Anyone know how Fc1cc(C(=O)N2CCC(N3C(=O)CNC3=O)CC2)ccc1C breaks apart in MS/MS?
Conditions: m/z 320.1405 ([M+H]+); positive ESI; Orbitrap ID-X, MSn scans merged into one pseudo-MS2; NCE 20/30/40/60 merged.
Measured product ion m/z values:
m/z 57.013; 84 | 59.029; 65 | 63.023; 57 | 83.029; 599 | 89.038; 48 | 109.045; 644 | 127.055; 76 | 137.039; 999 | 137.050; 207 | 320.140; 391.
